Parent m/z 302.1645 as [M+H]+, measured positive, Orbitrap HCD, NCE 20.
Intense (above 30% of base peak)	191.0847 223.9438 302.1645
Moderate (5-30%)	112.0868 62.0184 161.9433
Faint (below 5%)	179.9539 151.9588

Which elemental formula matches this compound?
C12H23N5O2S
What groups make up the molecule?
tertiary amine, sulfonamide, piperidine
Which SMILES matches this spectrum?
C1CCCC(CS(N)(=O)=O)N1Cc1nnc(C)n1CC
